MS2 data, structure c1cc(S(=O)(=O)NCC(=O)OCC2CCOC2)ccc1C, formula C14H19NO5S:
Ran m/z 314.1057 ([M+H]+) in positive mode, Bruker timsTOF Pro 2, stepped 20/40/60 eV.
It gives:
1) [85.0648,52.7]
2) [91.0545,100.0]
3) [155.0164,50.6]
4) [184.0433,53.9]
5) [202.0541,6.6]
6) [230.0491,5.8]
7) [314.1046,5.3]
